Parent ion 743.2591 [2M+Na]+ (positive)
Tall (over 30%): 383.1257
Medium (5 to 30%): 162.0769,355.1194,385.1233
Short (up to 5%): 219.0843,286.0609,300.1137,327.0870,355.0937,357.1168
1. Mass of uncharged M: 360.1353
2. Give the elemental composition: C18H21ClN4O2
3. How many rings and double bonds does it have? 10
4. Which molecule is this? N-[1-(4-chlorophenyl)cyclobutyl]-1-[(3-methyloxetan-3-yl)methyl]-1H-1,2,3-triazole-4-carboxamide
5. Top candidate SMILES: CC1(Cn2cc(C(=O)NC3(c4ccc(Cl)cc4)CCC3)nn2)COC1
6. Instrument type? Bruker timsTOF Pro 2
7. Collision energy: 60 eV
8. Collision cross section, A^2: 265.4
